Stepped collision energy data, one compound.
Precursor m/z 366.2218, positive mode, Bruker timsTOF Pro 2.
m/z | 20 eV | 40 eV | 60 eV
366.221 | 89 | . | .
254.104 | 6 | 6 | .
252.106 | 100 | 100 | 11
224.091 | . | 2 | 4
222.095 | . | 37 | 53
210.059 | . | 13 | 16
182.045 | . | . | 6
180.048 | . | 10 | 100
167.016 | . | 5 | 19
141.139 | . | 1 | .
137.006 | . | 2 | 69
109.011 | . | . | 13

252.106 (C13H18NO2S+) dominates at low energy and 180.048 (C9H10NOS+) at high energy.
Q: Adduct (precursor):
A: [M+H]+
Q: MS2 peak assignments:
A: 252.106 C13H18NO2S+; 180.048 C9H10NOS+; 167.016 C8H7O2S+; 137.006 C7H5OS+; 109.011 C6H5S+
Q: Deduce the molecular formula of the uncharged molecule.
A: C19H31N3O2S
Q: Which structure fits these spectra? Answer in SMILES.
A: CCCN(CCN1CCN(CC)CC1)C(=O)c1cc2c(s1)CCOC2
